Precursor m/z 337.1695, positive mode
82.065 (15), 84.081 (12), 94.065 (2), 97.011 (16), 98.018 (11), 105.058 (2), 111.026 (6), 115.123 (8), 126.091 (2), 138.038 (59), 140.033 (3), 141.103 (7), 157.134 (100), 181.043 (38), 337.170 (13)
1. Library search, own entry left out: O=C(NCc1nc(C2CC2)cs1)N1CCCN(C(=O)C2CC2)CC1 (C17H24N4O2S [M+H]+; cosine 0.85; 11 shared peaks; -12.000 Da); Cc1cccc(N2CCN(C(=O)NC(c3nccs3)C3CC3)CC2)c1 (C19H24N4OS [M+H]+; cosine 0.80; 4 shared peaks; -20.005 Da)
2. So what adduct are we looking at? [M+H]+
3. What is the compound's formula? C16H24N4O2S
4. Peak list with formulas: 181.043 C8H9N2OS+; 157.134 C8H17N2O+; 138.038 C7H8NS+
5. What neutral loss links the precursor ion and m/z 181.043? C8H16N2O
6. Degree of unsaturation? 7
7. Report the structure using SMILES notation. CC(=O)N1CCC(CN(C)C(=O)NCc2nc(C3CC3)cs2)C1
8. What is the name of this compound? 3-[(1-acetylpyrrolidin-3-yl)methyl]-1-[(4-cyclopropyl-1,3-thiazol-2-yl)methyl]-3-methylurea
9. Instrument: Bruker timsTOF Pro 2
10. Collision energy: stepped 20/40/60 eV
11. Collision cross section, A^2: 174.4
